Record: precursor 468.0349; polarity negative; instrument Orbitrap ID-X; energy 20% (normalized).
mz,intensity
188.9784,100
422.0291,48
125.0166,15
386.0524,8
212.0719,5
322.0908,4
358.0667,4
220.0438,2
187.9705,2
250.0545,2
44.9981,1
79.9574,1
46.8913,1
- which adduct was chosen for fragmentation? [M+HCOO]-
- Exercise: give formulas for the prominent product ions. 422.0291 C19H17ClNO4S2-, 386.0524 C19H16NO4S2-, 188.9784 C7H6ClO2S-, 125.0166 C7H6Cl-
- Peak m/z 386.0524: C19H16NO4S2-
- What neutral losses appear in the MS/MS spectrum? CH2O2 (formic acid from the adduct) to 422.0291
- Identify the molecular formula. C19H18ClNO4S2
- What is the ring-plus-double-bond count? 11
- Functional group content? amide, benzene ring, furan, thiophene, aryl chloride
- Any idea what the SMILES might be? O=C(NCCc1cccs1)c1ccc(CS(=O)(=O)Cc2ccccc2Cl)o1
